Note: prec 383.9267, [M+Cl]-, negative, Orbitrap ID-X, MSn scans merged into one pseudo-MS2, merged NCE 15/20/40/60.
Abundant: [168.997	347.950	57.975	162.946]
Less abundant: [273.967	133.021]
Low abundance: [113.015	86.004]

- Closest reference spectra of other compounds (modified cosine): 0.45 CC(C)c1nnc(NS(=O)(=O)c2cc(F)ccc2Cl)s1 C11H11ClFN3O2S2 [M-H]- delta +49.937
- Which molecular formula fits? C11H9ClFN3OS3
- Note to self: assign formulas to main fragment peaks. 347.950 C11H8ClFN3OS3-, 273.967 C9H6ClFN3S2-, 57.975 CNS-
- Identify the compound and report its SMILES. CSc1nsc(SCC(=O)Nc2ccc(F)c(Cl)c2)n1
